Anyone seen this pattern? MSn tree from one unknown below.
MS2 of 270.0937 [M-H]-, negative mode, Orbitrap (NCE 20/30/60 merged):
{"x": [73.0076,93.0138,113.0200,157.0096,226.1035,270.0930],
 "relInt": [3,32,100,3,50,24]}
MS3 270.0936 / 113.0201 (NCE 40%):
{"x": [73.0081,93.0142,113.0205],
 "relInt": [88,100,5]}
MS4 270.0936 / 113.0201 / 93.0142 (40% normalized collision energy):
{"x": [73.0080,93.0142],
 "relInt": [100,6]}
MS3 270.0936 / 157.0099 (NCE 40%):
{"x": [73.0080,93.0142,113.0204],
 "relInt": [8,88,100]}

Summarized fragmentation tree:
C13H14F2NO3-, minus C7H11NO3 gives C6H3F2-, minus FH gives C6H2F-
Question: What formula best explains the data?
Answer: C13H15F2NO3
Question: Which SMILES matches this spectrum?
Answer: CC(C)CC(NC(=O)c1ccc(F)c(F)c1)C(=O)O
Question: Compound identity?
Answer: 2-[(3,4-DIFLUOROPHENYL)FORMAMIDO]-4-METHYLPENTANOIC ACID
